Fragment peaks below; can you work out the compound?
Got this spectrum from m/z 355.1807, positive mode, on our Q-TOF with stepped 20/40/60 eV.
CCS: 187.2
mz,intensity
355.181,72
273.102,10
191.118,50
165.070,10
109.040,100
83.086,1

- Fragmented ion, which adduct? [M+H]+
- Calculated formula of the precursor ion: C16H27N4O3S+
- What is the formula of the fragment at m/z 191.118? C11H15N2O+
- Which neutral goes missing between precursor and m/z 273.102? C6H10
- Write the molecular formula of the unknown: C16H26N4O3S
- RDB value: 6
- Which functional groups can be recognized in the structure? amide; sulfonamide; pyrrolidine; pyrazole
- In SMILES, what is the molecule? Cc1cc(C(=O)N2CCC(NS(C)(=O)=O)C2)nn1C1CCCCC1
